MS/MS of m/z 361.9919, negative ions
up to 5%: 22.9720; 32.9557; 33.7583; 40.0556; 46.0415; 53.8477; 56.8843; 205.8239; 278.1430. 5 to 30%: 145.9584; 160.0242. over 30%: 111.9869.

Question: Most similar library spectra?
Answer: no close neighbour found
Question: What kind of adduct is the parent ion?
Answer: [M-H]-
Question: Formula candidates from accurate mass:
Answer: C16H11Cl2N3OS (-2.2 ppm), C12H3F6N5S (-5.9 ppm), C21H8Cl2FN (-7.2 ppm), C12H8F2NO8P (+10.0 ppm); 137 CHNOPSFCl formulas within 10 ppm
Question: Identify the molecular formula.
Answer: C16H11Cl2N3OS
Question: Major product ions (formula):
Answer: 160.0242 C9H6NS-
Question: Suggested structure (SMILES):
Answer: O=C(NCc1cnc(-c2ccccc2)s1)c1c(Cl)cncc1Cl
Question: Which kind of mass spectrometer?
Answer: Bruker timsTOF Pro 2
Question: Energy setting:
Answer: 60 eV
Question: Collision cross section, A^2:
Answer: 183.3
